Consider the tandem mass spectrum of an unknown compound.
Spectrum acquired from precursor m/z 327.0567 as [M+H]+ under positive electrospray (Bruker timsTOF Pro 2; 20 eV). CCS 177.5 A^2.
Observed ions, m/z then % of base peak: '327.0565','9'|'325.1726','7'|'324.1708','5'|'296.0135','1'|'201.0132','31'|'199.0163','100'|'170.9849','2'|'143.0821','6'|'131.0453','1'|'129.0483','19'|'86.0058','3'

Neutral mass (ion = [M+H]+): 327.0567 - 1.0073 = 326.0494 Da.
Mass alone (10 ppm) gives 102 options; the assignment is C14H15ClN2O3S, error +0.7 ppm, RDBE 8.
What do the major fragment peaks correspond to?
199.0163 C9H8ClO3+, loss of C5H8N2S
129.0483 C5H9N2S+, loss of C9H7ClO3
Product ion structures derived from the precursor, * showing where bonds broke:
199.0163 *C(=O)c1cc(Cl)c(O)c(OCC)c1
129.0483 *N(C)Cc1nccs1
All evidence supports C14H15ClN2O3S with the connectivity CCOc1cc(C(=O)N(C)Cc2nccs2)cc(Cl)c1O.
